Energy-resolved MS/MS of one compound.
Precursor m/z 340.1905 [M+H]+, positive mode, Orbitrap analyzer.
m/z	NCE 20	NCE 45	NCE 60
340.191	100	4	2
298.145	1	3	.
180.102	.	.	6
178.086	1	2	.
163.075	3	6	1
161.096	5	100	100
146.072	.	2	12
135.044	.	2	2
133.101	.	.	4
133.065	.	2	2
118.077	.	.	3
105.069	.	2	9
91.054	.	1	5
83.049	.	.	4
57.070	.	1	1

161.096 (C11H13O+) becomes the base peak at high energy, while 340.191 (C21H26NO3+) holds that role at low energy.
Peak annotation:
161.096 C11H13O+, 146.072 C10H10O+
Proposed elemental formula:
C21H25NO3
Proposed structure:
CCCc1cc2c(cc1NC(=O)c1ccc(C(C)(C)C)cc1)OCO2
